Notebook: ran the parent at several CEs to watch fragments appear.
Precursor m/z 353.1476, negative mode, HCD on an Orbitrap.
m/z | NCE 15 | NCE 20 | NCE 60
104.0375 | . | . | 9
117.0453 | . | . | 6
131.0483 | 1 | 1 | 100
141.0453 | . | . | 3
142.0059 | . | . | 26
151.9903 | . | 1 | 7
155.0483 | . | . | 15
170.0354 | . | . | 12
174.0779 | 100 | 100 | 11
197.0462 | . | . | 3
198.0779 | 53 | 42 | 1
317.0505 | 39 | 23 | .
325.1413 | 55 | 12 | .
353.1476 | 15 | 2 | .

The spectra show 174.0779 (C8H8N5-) as the strongest signal at low energy, with 131.0483 (C7H5N3-) taking its place at high energy.
{"adduct": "[M-H]-", "fragments": "174.0779 C8H8N5-; 170.0354 C9H4N3O-; 131.0483 C7H5N3-", "formula": "C16H18N8O2", "smiles": "c1c(NC(=O)c2cn(CC3(C)COC3)nn2)cccc1-c1nnnn1C"}
